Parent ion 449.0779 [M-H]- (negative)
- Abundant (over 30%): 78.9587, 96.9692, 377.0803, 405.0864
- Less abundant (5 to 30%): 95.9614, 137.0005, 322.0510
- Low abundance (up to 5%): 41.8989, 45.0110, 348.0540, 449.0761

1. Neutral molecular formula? C17H16FN6O6P
2. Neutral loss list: CO2 (carbon dioxide) to 405.0864
3. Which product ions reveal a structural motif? 96.9692 = dihydrogen phosphate, 78.9587 = metaphosphate
4. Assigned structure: Cn1nnc(-c2ccc(-c3ccc(N4CC(COP(=O)(O)O)OC4=O)cc3F)cn2)n1
5. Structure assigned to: Tedizolid phosphate
6. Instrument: Orbitrap ID-X, MSn scans merged into one pseudo-MS2
7. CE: stepped or merged NCE 15/20/40/60
